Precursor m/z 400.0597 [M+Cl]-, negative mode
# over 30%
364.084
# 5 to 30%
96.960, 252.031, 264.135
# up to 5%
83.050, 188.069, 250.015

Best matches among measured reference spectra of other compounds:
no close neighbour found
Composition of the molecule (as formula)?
C15H18F3NO4S
Loss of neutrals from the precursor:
ClH (hydrogen chloride) to 364.084
Top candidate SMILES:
CS(=O)(=O)c1cc(CNC(=O)C2(O)CCCC2)cc(C(F)(F)F)c1
Which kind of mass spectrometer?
Orbitrap ID-X
Energy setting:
NCE 30
